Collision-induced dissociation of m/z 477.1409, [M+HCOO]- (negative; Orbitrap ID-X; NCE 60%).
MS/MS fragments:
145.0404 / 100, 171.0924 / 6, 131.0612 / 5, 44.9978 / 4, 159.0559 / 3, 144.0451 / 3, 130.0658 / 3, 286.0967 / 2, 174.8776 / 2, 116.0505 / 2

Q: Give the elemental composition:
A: C23H20N4O5
Q: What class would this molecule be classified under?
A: Amino acids, peptides, and analogues
Q: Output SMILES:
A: CC1(C)C(=O)N2c3ccccc3C3(CC(n4cnc5ccccc5c4=O)C(=O)O3)C2N1O
Q: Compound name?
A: Tryptoquivaline G
Q: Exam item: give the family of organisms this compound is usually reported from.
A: Trichocomaceae
